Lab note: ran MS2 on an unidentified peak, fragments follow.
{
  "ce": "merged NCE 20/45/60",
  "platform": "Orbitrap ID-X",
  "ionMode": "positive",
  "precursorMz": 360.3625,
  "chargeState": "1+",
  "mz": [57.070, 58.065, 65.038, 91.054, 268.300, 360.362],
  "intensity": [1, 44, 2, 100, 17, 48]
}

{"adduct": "[M]+", "formula": "C25H46N+", "class": "Benzenoids > Benzene and substituted derivatives > Phenylmethylamines", "smiles": "CCCCCCCCCCCCCCCC[N+](C)(C)Cc1ccccc1", "name": "Cetalkonium"}
